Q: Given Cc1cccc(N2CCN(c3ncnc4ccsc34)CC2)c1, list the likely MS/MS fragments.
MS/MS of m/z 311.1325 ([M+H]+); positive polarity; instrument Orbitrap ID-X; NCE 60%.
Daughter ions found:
INTENSE [above 30% of base peak] at m/z 137.017 [C6H5N2S+]; 151.033; 178.044 [C8H8N3S+].
MODERATE [5-30%] at m/z 118.065 [C8H8N+]; 119.073 [C8H9N+]; 120.081 [C8H10N+]; 134.096 [C9H12N+]; 204.059 [C10H10N3S+].
FAINT [below 5%] at m/z 44.049 [C2H6N+]; 91.054 [C7H7+]; 110.006; 117.057 [C8H7N+]; 132.081 [C9H10N+]; 134.006; 146.097 [C10H12N+]; 150.025; 160.112 [C11H14N+]; 164.028 [C7H6N3S+]; 175.123 [C11H15N2+]; 311.133 [C17H19N4S+].
